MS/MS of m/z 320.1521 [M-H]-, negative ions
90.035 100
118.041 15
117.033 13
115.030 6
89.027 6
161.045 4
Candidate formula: C18H19N5O
Peak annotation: 161.045 C7H5N4O-; 118.041 C6H4N3-; 90.035 C6H4N-; 89.027 C6H3N-
2D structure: O=C(NC1CCN(c2ccccc2)CC1)c1ccc2[nH]nnc2c1
Which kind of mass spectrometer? Bruker timsTOF Pro 2
Which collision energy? 60 eV
CCS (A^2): 190.6
